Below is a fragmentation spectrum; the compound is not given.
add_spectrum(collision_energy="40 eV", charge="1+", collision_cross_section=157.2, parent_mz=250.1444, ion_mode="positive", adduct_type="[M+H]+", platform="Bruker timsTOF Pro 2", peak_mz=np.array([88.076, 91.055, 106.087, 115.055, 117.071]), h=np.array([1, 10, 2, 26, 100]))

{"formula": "C14H19NO3", "name": "N-(2,3-dihydroxybutyl)-2,3-dihydro-1H-indene-2-carboxamide", "smiles": "CC(O)C(O)CNC(=O)C1Cc2ccccc2C1"}
